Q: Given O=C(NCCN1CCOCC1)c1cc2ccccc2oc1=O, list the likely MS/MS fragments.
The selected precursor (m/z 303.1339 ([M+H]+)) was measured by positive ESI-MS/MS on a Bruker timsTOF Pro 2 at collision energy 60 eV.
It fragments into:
+++ [above 30% of base peak]: 172.0400,128.0502,116.0503,101.0392
++ [5-30%]: 173.0239,145.0289,144.0452,89.0389
+ [below 5%]: 77.0388,75.0230
CCS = 170.9
